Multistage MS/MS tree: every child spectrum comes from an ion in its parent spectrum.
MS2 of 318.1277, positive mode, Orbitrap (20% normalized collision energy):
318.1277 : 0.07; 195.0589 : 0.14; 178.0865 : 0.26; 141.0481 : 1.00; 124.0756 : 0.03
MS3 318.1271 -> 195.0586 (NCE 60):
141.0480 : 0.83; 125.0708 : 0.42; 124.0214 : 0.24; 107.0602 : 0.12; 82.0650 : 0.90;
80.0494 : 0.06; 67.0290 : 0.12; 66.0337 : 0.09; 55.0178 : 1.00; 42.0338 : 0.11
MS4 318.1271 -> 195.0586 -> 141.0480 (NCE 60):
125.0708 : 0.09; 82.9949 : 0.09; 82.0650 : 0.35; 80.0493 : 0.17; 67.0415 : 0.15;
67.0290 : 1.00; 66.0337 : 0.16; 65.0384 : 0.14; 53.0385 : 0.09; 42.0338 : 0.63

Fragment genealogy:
C16H20N3O2S+ -(C7H9NO)-> C9H11N2OS+ -(C3H2O)-> C6H9N2S+
ADDUCT	[M+H]+
FORMULA	C16H19N3O2S
SMILES	COc1ccccc1NC(=O)CCSc1nc(C)cc(C)n1
NAME	3-[(4,6-dimethyl-2-pyrimidinyl)sulfanyl]-N-(2-methoxyphenyl)propanamide
